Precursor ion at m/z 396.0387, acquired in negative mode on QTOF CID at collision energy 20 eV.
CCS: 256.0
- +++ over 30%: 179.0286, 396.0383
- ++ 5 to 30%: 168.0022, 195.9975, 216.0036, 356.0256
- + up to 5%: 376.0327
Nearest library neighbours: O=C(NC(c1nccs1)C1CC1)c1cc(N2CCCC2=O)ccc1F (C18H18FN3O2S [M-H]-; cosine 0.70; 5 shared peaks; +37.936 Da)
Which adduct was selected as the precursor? [M-H]-
Best-fit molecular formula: C17H14ClF2N3O2S
What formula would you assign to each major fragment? 356.0256 C17H11ClN3O2S-, 179.0286 C8H7N2OS-, 168.0022 C8H4ClFN-
Enter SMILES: Cc1c(C(=O)NCC(F)(F)c2ccc(Cl)cc2)sc2ncn(C)c(=O)c12
